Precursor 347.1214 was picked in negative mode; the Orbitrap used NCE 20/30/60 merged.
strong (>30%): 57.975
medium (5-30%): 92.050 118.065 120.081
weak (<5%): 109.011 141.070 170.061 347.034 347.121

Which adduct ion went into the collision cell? [M-H]-
Which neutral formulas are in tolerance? C12H26ClFN2O4S (+0.3 ppm), C20H22ClFO2 (-1.6 ppm), C15H22ClF5O (+2.1 ppm), C21H20N2OS (-2.8 ppm), C14H25N2O4PS (+4.1 ppm); 43 CHNOPSFCl formulas within 5 ppm
So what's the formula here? C21H20N2OS
Give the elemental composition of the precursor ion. C21H19N2OS-
Identify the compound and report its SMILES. CCN(C(=S)NC(=O)Cc1cccc2ccccc12)c1ccccc1
